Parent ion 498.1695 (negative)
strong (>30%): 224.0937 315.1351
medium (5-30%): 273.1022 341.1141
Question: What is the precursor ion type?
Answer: [M+HCOO]-
Question: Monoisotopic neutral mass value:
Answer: 453.1713
Question: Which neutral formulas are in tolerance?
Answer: C25H20FN7O (-0.1 ppm), C17H29F5NO5P (+2.1 ppm), C15H29FN7O4PS (-2.3 ppm), C18H32ClN3O6S (+2.8 ppm), C16H26ClF6N5O (-3.8 ppm); 108 CHNOPSFCl formulas within 5 ppm
Question: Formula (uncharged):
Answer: C25H20FN7O
Question: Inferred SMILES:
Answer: Cn1cc(-c2ccc3c(Nc4cccc(NC(=O)Nc5cccc(F)c5)c4)ncnc3c2)cn1
Question: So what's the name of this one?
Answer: SP-96
Question: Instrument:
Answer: Orbitrap ID-X
Question: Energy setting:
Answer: NCE 60%
